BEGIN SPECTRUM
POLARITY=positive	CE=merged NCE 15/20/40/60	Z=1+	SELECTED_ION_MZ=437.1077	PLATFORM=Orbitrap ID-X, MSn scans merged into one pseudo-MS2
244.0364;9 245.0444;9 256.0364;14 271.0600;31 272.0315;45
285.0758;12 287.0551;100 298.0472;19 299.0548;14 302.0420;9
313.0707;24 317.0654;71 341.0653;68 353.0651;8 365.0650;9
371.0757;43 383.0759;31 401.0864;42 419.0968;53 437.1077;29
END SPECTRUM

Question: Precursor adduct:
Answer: [M+H]+
Question: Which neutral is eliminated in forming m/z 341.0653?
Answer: C2H8O4
Question: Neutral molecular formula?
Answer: C20H20O11
Question: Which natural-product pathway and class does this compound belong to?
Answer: Shikimates and Phenylpropanoids / Xanthones
Question: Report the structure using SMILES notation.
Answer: COc1cc2c(=O)c3c(O)c(C4OC(CO)C(O)C(O)C4O)c(O)cc3oc2cc1O
Question: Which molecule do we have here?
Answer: 7-O-Methylmangiferin
